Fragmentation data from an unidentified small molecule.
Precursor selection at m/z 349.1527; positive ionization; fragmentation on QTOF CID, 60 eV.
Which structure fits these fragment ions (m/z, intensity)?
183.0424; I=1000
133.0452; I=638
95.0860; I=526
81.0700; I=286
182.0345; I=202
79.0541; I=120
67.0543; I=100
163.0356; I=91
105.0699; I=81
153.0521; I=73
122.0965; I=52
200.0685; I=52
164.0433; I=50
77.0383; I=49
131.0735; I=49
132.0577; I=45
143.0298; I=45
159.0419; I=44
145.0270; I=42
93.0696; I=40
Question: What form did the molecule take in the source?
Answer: [M+H]+
Question: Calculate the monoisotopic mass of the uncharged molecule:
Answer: 348.1449
Question: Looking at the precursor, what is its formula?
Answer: C19H20F3N2O+
Question: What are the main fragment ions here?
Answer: 183.0424 C10H6F3+; 133.0452 C9H6F+; 95.0860 C7H11+
Question: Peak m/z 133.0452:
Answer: C9H6F+
Question: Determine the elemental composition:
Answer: C19H19F3N2O
Question: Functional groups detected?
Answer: amide, nitrile, benzene ring, trifluoromethyl, alkyne
Question: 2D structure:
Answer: N#CC1(CC(=O)NCC#Cc2ccc(C(F)(F)F)cc2)CCCCC1
